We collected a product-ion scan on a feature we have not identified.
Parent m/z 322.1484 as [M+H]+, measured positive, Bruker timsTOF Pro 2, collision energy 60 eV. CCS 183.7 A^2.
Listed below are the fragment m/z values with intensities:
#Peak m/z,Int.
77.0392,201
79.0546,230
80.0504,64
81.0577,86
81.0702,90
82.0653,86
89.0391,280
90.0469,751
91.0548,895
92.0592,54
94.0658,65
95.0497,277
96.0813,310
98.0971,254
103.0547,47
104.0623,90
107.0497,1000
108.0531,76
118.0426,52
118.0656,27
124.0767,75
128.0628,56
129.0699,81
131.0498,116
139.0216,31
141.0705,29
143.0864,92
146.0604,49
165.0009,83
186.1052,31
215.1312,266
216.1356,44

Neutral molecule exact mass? 321.1399
Elemental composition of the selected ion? C17H24NO3S+
For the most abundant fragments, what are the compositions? 107.0497 C7H7O+; 96.0813 C6H10N+; 91.0548 C7H7+; 90.0469 C7H6+; 89.0391 C7H5+
Annotation, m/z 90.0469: C7H6+
m/z 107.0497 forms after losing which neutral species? C10H17NO2S
Telltale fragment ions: 91.0548 = benzyl/tropylium; 77.0392 = phenyl
Formula: C17H23NO3S
Note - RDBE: 7
List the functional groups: amide; benzene ring
Structure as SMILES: CC(C)S(=O)(=O)c1ccc(CC(=O)N2CCC(=C)CC2)cc1
Common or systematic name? 1-(4-methylidenepiperidin-1-yl)-2-[4-(propane-2-sulfonyl)phenyl]ethan-1-one
